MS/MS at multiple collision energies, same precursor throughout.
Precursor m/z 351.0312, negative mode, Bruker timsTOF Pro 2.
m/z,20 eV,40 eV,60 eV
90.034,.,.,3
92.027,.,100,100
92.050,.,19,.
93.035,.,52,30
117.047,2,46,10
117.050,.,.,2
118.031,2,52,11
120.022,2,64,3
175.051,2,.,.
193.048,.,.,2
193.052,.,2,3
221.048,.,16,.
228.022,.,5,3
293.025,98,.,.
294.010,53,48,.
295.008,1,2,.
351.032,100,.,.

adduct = [M-H]-
fragments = 294.010 C14H10Cl2NO2-, 93.035 C6H5O-, 92.050 C6H6N-
formula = C16H14Cl2N2O3
smiles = NC(=O)COc1ccc(C(=O)NCc2ccc(Cl)cc2Cl)cc1
